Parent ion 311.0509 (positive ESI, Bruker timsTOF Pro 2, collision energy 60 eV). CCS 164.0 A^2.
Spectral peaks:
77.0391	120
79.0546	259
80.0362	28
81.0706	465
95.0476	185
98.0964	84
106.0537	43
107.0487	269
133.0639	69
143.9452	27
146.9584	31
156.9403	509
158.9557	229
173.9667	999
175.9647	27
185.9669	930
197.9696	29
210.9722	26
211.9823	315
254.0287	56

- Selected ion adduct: [M+H]+
- Enter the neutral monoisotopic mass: 310.0429
- Major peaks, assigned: 185.9669 C5H5BrN3+, 173.9667 C4H5BrN3+, 156.9403 C4H2BrN2+
- Top-ranked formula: C12H15BrN4O
- What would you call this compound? 4-(5-bromopyrimidin-2-yl)-decahydroquinoxalin-2-one
- Identify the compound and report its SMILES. O=C1CN(c2ncc(Br)cn2)C2CCCCC2N1
